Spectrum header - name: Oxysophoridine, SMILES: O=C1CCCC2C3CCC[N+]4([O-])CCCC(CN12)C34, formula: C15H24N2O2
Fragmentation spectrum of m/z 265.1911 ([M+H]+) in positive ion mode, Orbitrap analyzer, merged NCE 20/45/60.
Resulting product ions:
98.0962 / 0.03 C6H12N+
136.1119 / 0.04 C9H14N+
137.1197 / 0.03 C9H15N+
148.1120 / 0.03 C10H14N+
150.1276 / 0.05 C10H16N+
151.1353 / 0.02 C10H17N+
177.1386 / 0.05 C11H17N2+
205.1335 / 0.11 C12H17N2O+
247.1804 / 0.25 C15H23N2O+
248.1883 / 0.08 C15H24N2O+
265.1909 / 1.00 C15H25N2O2+
